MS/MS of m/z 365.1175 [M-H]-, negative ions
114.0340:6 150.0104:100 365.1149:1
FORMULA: C20H19ClN4O
GROUPS: amide, benzene ring, indole, imidazole, aryl chloride
SMILES: CCCn1cnc2cc(CNC(=O)c3cc4cc(Cl)ccc4[nH]3)ccc21
NAME: 5-CHLORO-N-[(1-PROPYL-1H-1,3-BENZODIAZOL-5-YL)METHYL]-1H-INDOLE-2-CARBOXAMIDE
INSTRUMENT: Orbitrap ID-X
COLLISION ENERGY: NCE 45%
